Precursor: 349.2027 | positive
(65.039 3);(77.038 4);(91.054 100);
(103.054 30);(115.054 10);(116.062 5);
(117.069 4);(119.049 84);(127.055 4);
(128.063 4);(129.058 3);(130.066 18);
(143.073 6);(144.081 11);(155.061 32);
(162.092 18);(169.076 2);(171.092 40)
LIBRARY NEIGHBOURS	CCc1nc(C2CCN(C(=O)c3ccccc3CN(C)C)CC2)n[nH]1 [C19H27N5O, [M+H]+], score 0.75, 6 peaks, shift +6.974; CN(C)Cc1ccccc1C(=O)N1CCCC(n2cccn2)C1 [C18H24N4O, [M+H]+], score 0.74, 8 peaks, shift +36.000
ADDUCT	[M+H]+
FORMULA	C21H24N4O
PRECURSOR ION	C21H25N4O+
GROUPS	amide, tertiary amine, benzene ring, pyrazole
SMILES	CN(C)Cc1ccccc1C(=O)NCc1cccc(-c2cnn(C)c2)c1
NAME	2-[(dimethylamino)methyl]-N-{[3-(1-methyl-1H-pyrazol-4-yl)phenyl]methyl}benzamide
INSTRUMENT	Bruker timsTOF Pro 2
COLLISION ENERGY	60 eV
CCS	190.4
